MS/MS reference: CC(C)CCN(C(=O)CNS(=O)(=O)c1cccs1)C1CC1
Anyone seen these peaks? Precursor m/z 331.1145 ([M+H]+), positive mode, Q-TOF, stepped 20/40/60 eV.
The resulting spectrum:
mz_values <- c(72.0823, 82.9963, 98.9910, 128.1445, 146.9578, 175.9843, 177.0337, 247.1120, 331.1156)
intensity_values <- c(6, 8, 21, 100, 97, 24, 4, 82, 26)
label <- c("C4H10N+", "C4H3S+", NA, "C8H18N+", "C4H3O2S2+", "C5H6NO2S2+", NA, "C10H19N2O3S+", "C14H23N2O3S2+")
Collision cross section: 177.8
